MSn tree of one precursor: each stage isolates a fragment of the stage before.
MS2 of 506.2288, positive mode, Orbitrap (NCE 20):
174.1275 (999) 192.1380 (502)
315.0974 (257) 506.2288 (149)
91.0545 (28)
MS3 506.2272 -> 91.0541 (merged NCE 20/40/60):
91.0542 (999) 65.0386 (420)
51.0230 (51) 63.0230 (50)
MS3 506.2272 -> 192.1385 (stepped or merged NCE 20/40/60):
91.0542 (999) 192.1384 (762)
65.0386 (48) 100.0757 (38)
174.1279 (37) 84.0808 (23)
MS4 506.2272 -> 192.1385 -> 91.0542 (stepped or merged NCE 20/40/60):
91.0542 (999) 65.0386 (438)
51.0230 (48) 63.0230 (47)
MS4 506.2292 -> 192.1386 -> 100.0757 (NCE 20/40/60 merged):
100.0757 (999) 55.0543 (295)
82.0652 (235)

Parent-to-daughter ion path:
C28H32N3O6+ -(C21H25N3O6)-> C7H7+
C28H32N3O6+ -(C16H14N2O5)-> C12H18NO+ -(C5H11NO)-> C7H7+
C28H32N3O6+ -(C16H14N2O5)-> C12H18NO+ -(C7H8)-> C5H10NO+
adduct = [M+H]+
formula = C28H31N3O6
smiles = COC(=O)C1=C(C)NC(C)=C(C(=O)OC2CCCN(Cc3ccccc3)C2)C1c1cccc([N+](=O)[O-])c1
name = Benidipine
